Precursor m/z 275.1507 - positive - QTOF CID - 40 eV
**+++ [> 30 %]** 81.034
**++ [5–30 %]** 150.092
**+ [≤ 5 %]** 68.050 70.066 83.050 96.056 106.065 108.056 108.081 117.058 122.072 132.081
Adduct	[M+H]+
Formula	C14H18N4O2
Rdbe	8
Smiles	CC(=O)Nc1ccn(C2CCN(Cc3ccco3)C2)n1
Name	N-(1-{1-[(furan-2-yl)methyl]pyrrolidin-3-yl}-1H-pyrazol-3-yl)acetamide
